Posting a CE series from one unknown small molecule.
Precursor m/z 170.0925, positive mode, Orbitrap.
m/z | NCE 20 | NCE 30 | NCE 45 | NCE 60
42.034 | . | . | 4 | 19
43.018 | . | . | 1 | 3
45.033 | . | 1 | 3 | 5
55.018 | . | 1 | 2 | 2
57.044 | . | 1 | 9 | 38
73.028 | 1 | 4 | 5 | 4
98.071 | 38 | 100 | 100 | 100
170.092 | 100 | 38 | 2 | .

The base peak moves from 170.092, C7H12N3O2+, at the lowest energy to 98.071, C4H8N3+, at the highest.
{"adduct": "[M+H]+", "formula": "C7H11N3O2", "smiles": "Cc1nc(C)n(CCC(=O)O)n1"}
